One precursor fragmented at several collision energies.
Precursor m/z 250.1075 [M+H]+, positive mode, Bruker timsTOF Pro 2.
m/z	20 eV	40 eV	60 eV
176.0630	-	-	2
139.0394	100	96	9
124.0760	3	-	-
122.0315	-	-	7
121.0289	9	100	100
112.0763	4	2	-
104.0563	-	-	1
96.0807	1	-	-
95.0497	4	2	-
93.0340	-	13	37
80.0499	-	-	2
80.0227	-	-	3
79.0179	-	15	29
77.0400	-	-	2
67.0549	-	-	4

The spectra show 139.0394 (C7H7O3+) as the strongest signal at low energy, with 121.0289 (C7H5O2+) taking its place at high energy.
Question: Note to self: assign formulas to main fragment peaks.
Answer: 139.0394 C7H7O3+, 121.0289 C7H5O2+, 93.0340 C6H5O+, 79.0179 C5H3O+
Question: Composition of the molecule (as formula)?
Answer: C13H15NO4
Question: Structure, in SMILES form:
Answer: Cc1oc(CNC(=O)C2CC=CC2)cc1C(=O)O
